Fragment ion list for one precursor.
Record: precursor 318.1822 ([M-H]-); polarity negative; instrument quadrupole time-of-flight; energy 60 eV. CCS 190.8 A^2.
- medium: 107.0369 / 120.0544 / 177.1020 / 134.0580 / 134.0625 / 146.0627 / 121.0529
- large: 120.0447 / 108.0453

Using [M-H]-, the arithmetic 318.1822 + 1.0073 gives 319.1895 Da for M.
The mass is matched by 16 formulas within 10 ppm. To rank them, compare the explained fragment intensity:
C17H25N3O3 -0.4 ppm, 96%
C10H25N9OS -2.5 ppm, 92%
C11H26N7O2P +2.9 ppm, 92%
C10H22FN9O2 +4.5 ppm, 92%
The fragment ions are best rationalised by C17H25N3O3 (delta -0.4 ppm, RDBE 7).
MS2 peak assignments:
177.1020 C10H13N2O-, loss of C7H11NO2
146.0627 C9H8NO-, loss of C8H16N2O2
134.0625 C8H8NO-, loss of C9H16N2O2
121.0529 C7H7NO-, loss of C10H17N2O2
120.0447 C7H6NO-, loss of C10H18N2O2
108.0453 C6H6NO-, loss of C11H18N2O2
107.0369 C6H5NO-, loss of C11H19N2O2
Give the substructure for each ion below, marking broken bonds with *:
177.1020 *N1CCN(c2cccc(O)c2)CC1
108.0453 *N(*)c1cccc(O)c1
107.0369 *N(*)c1cccc(O)c1
All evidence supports C17H25N3O3 with the connectivity C1(NC(=O)N2CCN(c3cccc(O)c3)CC2)CCOC1(C)C.
